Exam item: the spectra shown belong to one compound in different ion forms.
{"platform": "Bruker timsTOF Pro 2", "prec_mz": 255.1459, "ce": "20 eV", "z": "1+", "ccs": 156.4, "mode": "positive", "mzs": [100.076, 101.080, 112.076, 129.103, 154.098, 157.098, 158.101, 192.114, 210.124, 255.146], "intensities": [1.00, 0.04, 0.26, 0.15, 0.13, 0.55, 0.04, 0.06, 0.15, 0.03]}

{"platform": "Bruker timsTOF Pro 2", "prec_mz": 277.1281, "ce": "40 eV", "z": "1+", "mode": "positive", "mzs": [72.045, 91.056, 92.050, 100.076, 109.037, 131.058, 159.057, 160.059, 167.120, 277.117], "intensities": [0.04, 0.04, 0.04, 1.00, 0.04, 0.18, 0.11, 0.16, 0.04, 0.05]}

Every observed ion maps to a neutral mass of 254.1386 from 255.1459 as [M+H]+; 254.1389 from 277.1281 as [M+Na]+.
From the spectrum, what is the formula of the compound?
C11H18N4O3
Annotate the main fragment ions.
from the [M+H]+ precursor, 210.124 C10H16N3O2+, 157.098 C7H13N2O2+, 129.103 C6H13N2O+, 112.076 C6H10NO+, 100.076 C5H10NO+
Propose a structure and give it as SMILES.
CCc1nc(CN2CCOC(C)C2C(N)=O)no1
